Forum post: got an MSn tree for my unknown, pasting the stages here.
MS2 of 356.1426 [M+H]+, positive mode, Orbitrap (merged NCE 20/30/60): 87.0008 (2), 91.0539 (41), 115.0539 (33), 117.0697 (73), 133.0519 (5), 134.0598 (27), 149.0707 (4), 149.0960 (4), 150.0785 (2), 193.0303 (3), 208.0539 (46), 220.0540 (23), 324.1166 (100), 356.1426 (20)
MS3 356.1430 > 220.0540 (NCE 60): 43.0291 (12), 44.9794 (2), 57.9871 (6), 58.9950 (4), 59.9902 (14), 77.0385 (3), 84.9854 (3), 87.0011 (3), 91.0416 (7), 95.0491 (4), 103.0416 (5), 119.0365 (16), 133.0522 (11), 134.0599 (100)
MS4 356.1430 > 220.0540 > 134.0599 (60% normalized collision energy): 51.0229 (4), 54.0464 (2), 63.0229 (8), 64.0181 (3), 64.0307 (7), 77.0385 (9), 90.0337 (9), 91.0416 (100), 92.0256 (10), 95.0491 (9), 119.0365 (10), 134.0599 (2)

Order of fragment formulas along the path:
C19H22N3O2S+ -(C9H12O)-> C10H10N3OS+
Q: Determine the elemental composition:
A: C19H21N3O2S
Q: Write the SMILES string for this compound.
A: COc1ccc(-c2nc(SCC(Cc3ccccc3)OC)n[nH]2)cc1
